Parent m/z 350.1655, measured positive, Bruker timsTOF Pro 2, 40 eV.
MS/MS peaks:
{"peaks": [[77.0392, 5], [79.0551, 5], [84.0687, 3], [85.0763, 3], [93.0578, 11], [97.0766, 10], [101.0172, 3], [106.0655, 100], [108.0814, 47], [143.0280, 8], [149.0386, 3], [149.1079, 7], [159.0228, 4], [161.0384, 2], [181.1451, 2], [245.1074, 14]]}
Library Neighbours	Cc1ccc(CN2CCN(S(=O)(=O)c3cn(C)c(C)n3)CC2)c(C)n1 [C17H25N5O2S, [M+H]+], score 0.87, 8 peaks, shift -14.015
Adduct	[M+H]+
Formula	C16H23N5O2S
Fragments	245.1074 C9H17N4O2S+, 108.0814 C7H10N+, 106.0655 C7H8N+, 97.0766 C5H9N2+, 93.0578 C6H7N+
Smiles	Cc1ncccc1CN1CCN(S(=O)(=O)c2cn(C)c(C)n2)CC1
